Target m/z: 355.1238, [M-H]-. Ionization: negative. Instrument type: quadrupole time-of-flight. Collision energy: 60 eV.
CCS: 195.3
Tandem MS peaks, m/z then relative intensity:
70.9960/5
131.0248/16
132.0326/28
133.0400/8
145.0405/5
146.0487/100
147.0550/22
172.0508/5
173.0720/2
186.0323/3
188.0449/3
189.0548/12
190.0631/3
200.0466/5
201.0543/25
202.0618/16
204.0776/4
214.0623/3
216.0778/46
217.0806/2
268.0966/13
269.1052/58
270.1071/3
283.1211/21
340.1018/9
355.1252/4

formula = C18H20N4O2S
smiles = Cc1csc(C2CCCN(C(=O)c3ccc4c(c3)[nH]c(=O)n4C)C2)n1
